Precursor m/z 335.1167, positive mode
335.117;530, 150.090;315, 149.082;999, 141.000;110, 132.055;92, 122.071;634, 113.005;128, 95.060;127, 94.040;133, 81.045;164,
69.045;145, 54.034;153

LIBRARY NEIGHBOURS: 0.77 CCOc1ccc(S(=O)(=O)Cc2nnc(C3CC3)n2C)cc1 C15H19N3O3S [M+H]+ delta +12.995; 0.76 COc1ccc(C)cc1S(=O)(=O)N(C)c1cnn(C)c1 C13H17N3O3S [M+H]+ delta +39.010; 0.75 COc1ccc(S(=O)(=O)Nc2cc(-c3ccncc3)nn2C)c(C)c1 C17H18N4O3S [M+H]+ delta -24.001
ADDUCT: [M+H]+
FORMULA: C15H18N4O3S
FRAGMENTS: 150.090 C7H10N4+, 149.082 C7H9N4+, 122.071 C6H8N3+
GROUPS: sulfonamide, benzene ring, imidazole, pyrazole
SMILES: C(C)Oc1ccccc1S(=O)(=O)NCCn1ccn2nccc12
INSTRUMENT: Orbitrap ID-X, MSn scans merged into one pseudo-MS2
COLLISION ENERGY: stepped or merged NCE 20/30/40/60
